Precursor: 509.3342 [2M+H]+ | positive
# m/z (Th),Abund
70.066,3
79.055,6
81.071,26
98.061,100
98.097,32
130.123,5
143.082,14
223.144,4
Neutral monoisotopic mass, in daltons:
254.1630
Anyone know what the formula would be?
C13H22N2O3
What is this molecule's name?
(2R)-N-{[1-(methoxymethyl)cyclobutyl]methyl}-6-oxopiperidine-2-carboxamide
What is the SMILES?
COCC1(CNC(=O)C2CCCC(=O)N2)CCC1
Instrument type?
Bruker timsTOF Pro 2
CE:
60 eV
Collision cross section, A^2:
225.8
